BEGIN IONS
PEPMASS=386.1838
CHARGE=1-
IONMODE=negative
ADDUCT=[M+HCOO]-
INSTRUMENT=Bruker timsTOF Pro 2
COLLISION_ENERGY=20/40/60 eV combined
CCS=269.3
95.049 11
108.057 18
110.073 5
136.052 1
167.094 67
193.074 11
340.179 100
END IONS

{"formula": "C18H23N5O2", "smiles": "CNC(=O)Cn1nc(NC(=O)NC2CCCc3ccccc32)cc1C"}
